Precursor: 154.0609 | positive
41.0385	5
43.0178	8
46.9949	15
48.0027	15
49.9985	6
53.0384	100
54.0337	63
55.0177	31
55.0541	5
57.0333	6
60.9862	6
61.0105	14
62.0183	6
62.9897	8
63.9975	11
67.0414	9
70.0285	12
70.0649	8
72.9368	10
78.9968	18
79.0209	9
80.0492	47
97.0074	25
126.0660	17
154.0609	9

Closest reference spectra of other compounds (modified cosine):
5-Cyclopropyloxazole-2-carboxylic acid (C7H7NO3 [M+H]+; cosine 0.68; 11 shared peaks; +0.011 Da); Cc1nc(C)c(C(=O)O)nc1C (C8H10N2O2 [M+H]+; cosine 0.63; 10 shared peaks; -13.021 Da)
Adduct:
[M+H-H2O]+
Formula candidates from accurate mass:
C4H11F2N3S (+0.1 ppm), C6H9N3O3 (-1.2 ppm)
Which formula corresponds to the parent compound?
C6H9N3O3
What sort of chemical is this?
Amino acids, peptides, and analogues
Predicted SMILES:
[N-]=[N+]=CC(=O)CCC(N)C(=O)O
Compound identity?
(2S)-2-amino-6-diazo-5-oxohexanoic acid
Instrument:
Orbitrap ID-X
Which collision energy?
NCE 60
